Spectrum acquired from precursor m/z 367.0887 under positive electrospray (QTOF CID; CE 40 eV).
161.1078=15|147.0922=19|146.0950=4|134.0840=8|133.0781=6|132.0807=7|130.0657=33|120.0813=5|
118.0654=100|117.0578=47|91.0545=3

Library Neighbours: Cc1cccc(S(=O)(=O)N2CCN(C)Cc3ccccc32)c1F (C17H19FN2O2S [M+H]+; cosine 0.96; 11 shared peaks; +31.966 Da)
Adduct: [M+H]+
Neutral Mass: 366.0805
Candidate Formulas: C17H19ClN2O3S (+2.5 ppm), C16H21Cl2FO4 (+3.6 ppm), C11H14N10OS2 (+5.7 ppm), C13H17F2N2O6P (+6.0 ppm), C22H19ClOS (-8.4 ppm); 155 CHNOPSFCl formulas within 10 ppm
Formula: C17H19ClN2O3S
Groups: methoxy; tertiary amine; aniline nitrogen; sulfonamide; benzene ring; aryl chloride
Smiles: COc1ccc(Cl)c(S(=O)(=O)N2CCN(C)Cc3ccccc32)c1
